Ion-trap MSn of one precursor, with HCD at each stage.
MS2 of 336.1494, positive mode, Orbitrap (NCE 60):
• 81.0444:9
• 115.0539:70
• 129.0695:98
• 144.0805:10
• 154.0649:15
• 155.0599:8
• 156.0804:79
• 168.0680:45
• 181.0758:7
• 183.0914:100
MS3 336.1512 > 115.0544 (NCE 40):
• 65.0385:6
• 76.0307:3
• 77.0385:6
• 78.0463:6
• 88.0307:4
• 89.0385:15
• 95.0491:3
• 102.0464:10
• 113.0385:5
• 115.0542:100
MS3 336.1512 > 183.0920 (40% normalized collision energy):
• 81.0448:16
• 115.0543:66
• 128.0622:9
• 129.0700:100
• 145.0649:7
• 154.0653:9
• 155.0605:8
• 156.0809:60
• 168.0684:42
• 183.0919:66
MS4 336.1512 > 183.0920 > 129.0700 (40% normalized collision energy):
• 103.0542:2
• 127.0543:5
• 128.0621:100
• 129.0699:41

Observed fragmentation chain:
C20H19FN3O+ -(C11H12FN3O)-> C9H7+
C20H19FN3O+ -(C8H8FNO)-> C12H11N2+ -(C2H2N2)-> C10H9+
How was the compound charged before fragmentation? [M+H]+. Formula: C20H18FN3O. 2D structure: O=C(Cc1ccccc1F)N1CCc2[nH]cnc2C1c1ccccc1. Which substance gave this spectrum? 2-(2-FLUOROPHENYL)-1-{4-PHENYL-1H,4H,5H,6H,7H-IMIDAZO[4,5-C]PYRIDIN-5-YL}ETHAN-1-ONE.
